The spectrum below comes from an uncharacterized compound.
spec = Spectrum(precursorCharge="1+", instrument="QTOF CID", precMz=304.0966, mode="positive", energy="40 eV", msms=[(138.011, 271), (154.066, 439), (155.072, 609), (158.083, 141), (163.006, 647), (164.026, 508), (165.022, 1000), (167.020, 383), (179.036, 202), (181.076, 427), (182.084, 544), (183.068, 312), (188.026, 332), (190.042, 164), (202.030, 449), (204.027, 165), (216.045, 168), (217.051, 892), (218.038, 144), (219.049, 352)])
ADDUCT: [M+H]+
FORMULA: C14H14ClN5O
SMILES: N#Cc1cc(Cl)ccc1N1CCC(O)(Cn2ccnn2)C1
